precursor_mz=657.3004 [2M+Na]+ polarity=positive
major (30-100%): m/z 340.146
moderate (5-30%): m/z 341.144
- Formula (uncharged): C17H23N3OS
- Composition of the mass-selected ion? C34H46N6NaO2S2+
- Instrument: Bruker timsTOF Pro 2
- Collision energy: 20 eV
- Collision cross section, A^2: 257.5
